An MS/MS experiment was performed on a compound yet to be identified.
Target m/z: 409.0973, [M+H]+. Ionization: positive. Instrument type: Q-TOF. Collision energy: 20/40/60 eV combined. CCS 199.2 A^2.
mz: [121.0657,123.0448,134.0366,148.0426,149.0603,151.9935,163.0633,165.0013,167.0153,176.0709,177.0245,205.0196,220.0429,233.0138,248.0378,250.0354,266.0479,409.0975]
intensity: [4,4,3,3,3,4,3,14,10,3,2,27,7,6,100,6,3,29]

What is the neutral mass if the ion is [M+H]+? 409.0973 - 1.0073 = 408.0900 Da.
Accurate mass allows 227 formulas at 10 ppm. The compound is C20H16N4O4S (+2.0 ppm, 15 rings plus double bonds).
How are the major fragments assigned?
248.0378 C12H10NO3S+, loss of C8H7N3O
220.0429 C11H10NO2S+, loss of C9H7N3O2
123.0448 C7H7O2+, loss of C13H10N4O2S
121.0657 C8H9O+, loss of C12H8N4O3S
Rough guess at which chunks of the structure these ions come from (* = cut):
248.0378 *C(=O)c1csc(-c2cccc(OC)c2OC)n1
220.0429 *c1csc(-c2cccc(OC)c2OC)n1
The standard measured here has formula C20H16N4O4S and structure COc1cccc(-c2nc(C(=O)Nc3cccc(-c4nnco4)c3)cs2)c1OC.
